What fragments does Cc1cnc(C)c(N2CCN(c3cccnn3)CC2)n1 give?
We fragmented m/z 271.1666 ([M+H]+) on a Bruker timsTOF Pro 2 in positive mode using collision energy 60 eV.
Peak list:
78.0345 10 C5H4N+
79.0298 17 C4H3N2+
80.0500 89
81.0470 31
93.0449 9 C5H5N2+
95.0607 30 C5H7N2+
96.0558 89 C4H6N3+
107.0606 71 C6H7N2+
120.0562 13 C6H6N3+
122.0715 100 C6H8N3+
148.0872 13 C8H10N3+
150.1033 20 C8H12N3+
